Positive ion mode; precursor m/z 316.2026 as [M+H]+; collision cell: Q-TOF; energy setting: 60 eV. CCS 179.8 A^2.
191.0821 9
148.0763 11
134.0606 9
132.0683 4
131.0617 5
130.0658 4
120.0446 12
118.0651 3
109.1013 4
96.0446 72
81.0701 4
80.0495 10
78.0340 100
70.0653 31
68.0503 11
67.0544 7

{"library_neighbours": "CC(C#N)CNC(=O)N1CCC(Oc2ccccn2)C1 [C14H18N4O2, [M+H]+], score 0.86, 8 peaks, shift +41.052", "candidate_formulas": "C9H27FN7O2P (+1.7 ppm), C18H25N3O2 (+2.1 ppm), C16H24F3N3 (+9.8 ppm); 18 CHNOPSFCl formulas within 10 ppm", "formula": "C18H25N3O2", "groups": "urea; pyridine; pyrrolidine", "smiles": "O=C(NC1CC12CCCCC2)N1CCC(Oc2ccccn2)C1"}
